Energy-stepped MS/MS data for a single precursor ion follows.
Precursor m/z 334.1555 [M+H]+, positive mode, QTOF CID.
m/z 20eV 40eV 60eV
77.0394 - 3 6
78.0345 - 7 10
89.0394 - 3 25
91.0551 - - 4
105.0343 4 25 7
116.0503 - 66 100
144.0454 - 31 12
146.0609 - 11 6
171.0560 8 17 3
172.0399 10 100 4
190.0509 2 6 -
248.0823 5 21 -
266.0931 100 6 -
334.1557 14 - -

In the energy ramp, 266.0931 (C15H12N3O2+) starts as the base peak and 116.0503 (C8H6N+) ends as it.
- Empirical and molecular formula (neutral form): C20H19N3O2
- Identified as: N-cyclopentyl-2-phenyl-N-(pyridin-2-yl)-1,3-oxazole-4-carboxamide
- Proposed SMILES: O=C(c1coc(-c2ccccc2)n1)N(c1ccccn1)C1CCCC1
